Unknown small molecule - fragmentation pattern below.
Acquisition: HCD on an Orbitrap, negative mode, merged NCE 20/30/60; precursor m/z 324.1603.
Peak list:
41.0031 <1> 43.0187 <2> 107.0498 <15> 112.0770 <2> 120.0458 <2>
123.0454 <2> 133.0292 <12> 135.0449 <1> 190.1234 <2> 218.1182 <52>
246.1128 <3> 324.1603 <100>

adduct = [M-H]-
formula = C20H23NO3
smiles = O=C(Cc1ccc(O)cc1)N1CCCC1CC(O)c1ccccc1
